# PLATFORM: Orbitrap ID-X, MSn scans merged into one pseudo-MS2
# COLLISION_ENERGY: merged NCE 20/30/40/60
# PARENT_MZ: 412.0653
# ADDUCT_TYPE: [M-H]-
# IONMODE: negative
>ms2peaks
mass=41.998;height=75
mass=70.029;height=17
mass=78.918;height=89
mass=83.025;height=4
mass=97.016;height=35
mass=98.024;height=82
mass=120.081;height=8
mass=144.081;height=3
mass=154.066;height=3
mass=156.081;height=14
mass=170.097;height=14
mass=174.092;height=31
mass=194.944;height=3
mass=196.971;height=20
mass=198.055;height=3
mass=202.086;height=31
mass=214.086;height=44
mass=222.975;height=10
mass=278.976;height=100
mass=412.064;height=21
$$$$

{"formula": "C20H20BrN3O2", "precursor_ion": "C20H19BrN3O2-", "diagnostic_ions": "78.918 = bromide, 41.998 = cyanate", "smiles": "c1cc(N2CC(C(=O)NN=Cc3ccc(Br)cc3)CC2=O)c(C)cc1C"}
